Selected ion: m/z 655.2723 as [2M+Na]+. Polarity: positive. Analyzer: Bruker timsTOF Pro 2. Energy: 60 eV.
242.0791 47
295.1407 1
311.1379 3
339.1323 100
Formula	C17H20N2O4
Fragments	339.1323 C17H20N2NaO4+; 242.0791 C12H13NNaO3+
Smiles	O=C(O)C1CCCN1C(=O)Cc1ccc(N2CCCC2=O)cc1
